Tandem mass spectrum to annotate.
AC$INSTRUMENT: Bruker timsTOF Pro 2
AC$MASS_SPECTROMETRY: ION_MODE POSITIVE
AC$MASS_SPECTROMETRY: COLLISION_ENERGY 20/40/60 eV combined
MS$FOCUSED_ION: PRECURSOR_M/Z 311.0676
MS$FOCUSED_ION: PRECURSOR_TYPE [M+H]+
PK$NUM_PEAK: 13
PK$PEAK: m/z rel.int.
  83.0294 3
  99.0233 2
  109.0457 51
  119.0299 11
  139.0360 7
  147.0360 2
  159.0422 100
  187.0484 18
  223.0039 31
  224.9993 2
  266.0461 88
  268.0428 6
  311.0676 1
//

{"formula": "C11H13F3N2O3S", "name": "2-[N-methyl-4-methyl-3-(trifluoromethyl)benzenesulfonamido]acetamide", "smiles": "NC(=O)CN(C)S(=O)(=O)c1ccc(C)c(C(F)(F)F)c1"}
